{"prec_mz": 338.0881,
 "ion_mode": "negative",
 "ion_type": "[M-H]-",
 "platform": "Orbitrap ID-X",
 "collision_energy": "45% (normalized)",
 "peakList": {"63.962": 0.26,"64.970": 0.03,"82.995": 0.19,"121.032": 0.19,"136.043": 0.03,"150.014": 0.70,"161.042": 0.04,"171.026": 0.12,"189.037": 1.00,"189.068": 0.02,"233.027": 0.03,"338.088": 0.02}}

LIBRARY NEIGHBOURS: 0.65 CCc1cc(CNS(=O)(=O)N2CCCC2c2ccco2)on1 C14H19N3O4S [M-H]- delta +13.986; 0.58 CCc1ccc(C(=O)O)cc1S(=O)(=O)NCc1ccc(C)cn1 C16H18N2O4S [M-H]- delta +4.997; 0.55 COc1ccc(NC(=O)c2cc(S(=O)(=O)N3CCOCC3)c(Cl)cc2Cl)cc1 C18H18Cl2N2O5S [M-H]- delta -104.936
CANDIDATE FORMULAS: C11H22ClN5OS2 (-0.2 ppm), C9H15F6N5S (+0.4 ppm), C13H19F2NO5S (+0.5 ppm), C16H21NO3S2 (-2.7 ppm); 35 CHNOPSFCl formulas within 5 ppm
FORMULA: C16H21NO3S2
PRECURSOR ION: C16H20NO3S2-
FRAGMENTS: 189.037 C11H9OS-; 171.026 C11H7S-; 121.032 C4H9O2S-; 82.995 C4H3S-; 63.962 O2S-
SMILES: CC(C)CS(=O)(=O)NCc1ccc(C(O)c2ccccc2)s1
